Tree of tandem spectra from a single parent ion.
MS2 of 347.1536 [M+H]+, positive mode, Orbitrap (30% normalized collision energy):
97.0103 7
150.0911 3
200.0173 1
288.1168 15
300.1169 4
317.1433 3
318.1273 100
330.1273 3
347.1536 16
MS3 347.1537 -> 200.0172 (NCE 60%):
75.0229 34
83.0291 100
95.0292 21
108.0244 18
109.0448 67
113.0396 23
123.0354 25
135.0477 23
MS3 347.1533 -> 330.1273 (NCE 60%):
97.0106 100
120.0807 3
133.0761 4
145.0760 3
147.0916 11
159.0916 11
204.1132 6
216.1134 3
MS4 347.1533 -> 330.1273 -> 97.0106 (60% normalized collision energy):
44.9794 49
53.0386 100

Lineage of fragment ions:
C17H23N4O2S+ -(H3N)-> C17H20N3O2S+ -(C12H15N3O2)-> C5H5S+
- Elemental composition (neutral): C17H22N4O2S
- Write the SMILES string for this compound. O=C(CN1CCc2[nH]cnc2C12CCOCC2)NCc1cccs1
